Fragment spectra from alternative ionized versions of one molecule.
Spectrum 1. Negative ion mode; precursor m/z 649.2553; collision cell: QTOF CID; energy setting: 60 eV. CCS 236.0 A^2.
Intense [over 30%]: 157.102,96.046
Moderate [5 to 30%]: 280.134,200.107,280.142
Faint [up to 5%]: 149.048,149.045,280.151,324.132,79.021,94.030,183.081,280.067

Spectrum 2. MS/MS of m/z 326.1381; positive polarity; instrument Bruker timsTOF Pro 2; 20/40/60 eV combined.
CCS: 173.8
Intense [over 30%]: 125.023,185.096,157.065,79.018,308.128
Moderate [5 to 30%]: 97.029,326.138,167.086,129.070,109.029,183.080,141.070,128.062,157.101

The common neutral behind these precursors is 325.1313 from 649.2553 as [2M-H]-, 325.1308 from 326.1381 as [M+H]+.
1. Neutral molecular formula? C19H19NO4
2. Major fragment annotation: from the [M+H]+ precursor, 308.128 C19H18NO3+, 185.096 C13H13O+, 157.065 C11H9O+, 125.023 C6H5O3+, 79.018 C5H3O+
3. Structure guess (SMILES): O=C(O)c1ccc(CNC(=O)C2CC23CCCc2ccccc23)o1
